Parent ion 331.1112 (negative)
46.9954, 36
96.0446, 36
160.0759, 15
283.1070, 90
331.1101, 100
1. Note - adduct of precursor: [M-H]-
2. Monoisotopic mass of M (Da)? 332.1195
3. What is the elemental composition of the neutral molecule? C17H20N2O3S
4. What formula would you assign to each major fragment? 283.1070 C16H15N2O3-; 96.0446 C5H6NO-; 46.9954 CH3S-
5. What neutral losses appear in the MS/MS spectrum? CH4S (methanethiol) to 283.1070
6. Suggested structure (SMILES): CSCCC(NC(=O)c1ccccc1)C(=O)NCc1ccco1
7. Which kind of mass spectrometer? Orbitrap ID-X
8. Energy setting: NCE 20
